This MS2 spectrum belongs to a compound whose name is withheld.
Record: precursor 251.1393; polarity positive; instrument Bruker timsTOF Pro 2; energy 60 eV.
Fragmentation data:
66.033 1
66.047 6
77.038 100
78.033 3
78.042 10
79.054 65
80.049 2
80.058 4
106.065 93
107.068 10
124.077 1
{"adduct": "[M+H]+", "formula": "C13H18N2O3", "smiles": "N(CC(=O)O)(C(=O)c1cc(CC)ccn1)C(C)C"}
